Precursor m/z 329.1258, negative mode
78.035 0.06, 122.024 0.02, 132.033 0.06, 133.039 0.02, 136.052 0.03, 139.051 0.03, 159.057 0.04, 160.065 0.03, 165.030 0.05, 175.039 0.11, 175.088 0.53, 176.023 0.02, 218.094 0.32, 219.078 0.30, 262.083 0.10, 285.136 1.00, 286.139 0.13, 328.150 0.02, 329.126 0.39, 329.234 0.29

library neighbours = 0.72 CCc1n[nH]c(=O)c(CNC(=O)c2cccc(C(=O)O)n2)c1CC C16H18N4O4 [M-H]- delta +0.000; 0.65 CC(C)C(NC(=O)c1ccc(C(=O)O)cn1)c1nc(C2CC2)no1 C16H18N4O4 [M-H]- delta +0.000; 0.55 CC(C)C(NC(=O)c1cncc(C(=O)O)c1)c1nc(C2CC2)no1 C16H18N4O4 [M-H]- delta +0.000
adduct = [M-H]-
formula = C16H18N4O4
precursor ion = C16H17N4O4-
fragments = 285.136 C15H17N4O2-, 219.078 C11H11N2O3-, 175.088 C10H11N2O-, 165.030 C7H5N2O3-, 160.065 C9H8N2O-, 159.057 C9H7N2O-, 132.033 C7H4N2O-, 78.035 C5H4N-
neutral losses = CO2 (carbon dioxide) to 285.136
rdbe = 10
smiles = CC(C)C(NC(=O)c1ccnc(C(=O)O)c1)c1nc(C2CC2)no1
instrument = Bruker timsTOF Pro 2
collision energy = stepped 20/40/60 eV
ccs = 183.4
